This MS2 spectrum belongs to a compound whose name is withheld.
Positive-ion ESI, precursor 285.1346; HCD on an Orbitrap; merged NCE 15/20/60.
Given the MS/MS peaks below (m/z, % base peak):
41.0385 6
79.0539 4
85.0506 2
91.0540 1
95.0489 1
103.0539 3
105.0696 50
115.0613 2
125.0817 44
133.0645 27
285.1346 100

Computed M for [M+H]+: 285.1346 - 1.0073 = 284.1273
Taking C15H16N4O2 from the 13 candidates at 5 ppm (0.0 ppm error, RDBE 10).
Interpretation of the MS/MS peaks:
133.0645 C9H9O+, loss of C6H8N4O
125.0817 C5H9N4+, loss of C10H8O2
105.0696 C8H9+, loss of C7H8N4O2
79.0539 C6H7+, loss of C9H10N4O2
41.0385 C3H5+, loss of C12H12N4O2
Annotation: O=C(Nc1nncn1C1CC1)C1CCOc2ccccc21, C15H16N4O2
